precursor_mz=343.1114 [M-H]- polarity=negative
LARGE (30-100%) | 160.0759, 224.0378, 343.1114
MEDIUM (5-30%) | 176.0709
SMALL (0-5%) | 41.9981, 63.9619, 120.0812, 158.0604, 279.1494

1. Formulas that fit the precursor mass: C18H20N2O3S (-2.3 ppm), C18H17F5O (-3.7 ppm), C16H19F3N2OS (+4.8 ppm); 43 CHNOPSFCl formulas within 5 ppm
2. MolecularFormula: C18H20N2O3S
3. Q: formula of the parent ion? C18H19N2O3S-
4. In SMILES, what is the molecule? Cc1cccc(C)c1NS(=O)(=O)c1ccc(C2CNC(=O)C2)cc1
5. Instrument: Orbitrap ID-X
6. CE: NCE 20/45/60 merged
